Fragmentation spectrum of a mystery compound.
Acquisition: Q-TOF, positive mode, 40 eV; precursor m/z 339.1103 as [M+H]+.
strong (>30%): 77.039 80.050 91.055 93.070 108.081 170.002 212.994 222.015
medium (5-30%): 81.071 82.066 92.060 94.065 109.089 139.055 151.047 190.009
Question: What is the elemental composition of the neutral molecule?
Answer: C12H17F3N4O2S
Question: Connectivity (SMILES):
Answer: Cn1ncc(C(F)(F)F)c1S(=O)(=O)NC1CC(N)C12CCC2
Question: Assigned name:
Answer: N-{3-aminospiro[3.3]heptan-1-yl}-1-methyl-4-(trifluoromethyl)-1H-pyrazole-5-sulfonamide
